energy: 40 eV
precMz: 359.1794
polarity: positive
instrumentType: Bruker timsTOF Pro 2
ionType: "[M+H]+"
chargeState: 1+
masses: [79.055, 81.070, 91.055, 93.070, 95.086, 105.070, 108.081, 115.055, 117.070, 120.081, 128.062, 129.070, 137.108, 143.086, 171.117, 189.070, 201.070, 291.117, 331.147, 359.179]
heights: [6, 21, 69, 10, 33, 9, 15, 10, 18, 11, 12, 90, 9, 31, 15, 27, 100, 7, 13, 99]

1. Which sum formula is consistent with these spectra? C20H26N2O2S
2. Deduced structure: N#CC1(CS(=O)(=O)N2CC(c3ccccc3)C3(CCC3)C2)CCCC1
